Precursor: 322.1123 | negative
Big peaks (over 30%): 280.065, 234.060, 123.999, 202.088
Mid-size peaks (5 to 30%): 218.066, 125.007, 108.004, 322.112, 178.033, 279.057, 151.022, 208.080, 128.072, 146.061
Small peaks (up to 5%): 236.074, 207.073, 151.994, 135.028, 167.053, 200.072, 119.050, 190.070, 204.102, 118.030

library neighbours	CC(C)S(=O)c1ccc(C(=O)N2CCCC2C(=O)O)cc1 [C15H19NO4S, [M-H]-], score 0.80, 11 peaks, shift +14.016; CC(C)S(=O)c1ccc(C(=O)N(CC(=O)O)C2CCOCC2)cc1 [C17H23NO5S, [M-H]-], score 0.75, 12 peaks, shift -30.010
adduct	[M-H]-
formula	C16H21NO4S
fragments	280.065 C13H14NO4S-, 234.060 C12H12NO2S-, 218.066 C12H12NOS-, 202.088 C12H12NO2-, 178.033 C9H8NOS-, 125.007 C6H5OS-, 123.999 C6H4OS-, 108.004 C6H4S-
neutral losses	C3H6 (propene) to 280.065
smiles	c1(C(=O)N2CCCCC2C(=O)O)ccc(S(=O)C(C)C)cc1
name	(2R)-1-[4-(propane-2-sulfinyl)benzoyl]piperidine-2-carboxylic acid
instrument	Bruker timsTOF Pro 2
collision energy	stepped 20/40/60 eV
ccs	182.5
